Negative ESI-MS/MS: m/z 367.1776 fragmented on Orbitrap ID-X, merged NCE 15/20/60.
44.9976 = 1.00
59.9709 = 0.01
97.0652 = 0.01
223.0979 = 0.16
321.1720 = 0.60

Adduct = [M+HCOO]-
Formula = C19H22N4O
Smiles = Cc1c(-c2cccc(NC(=O)CC(C)(C)C)c2)nc2ncccn12
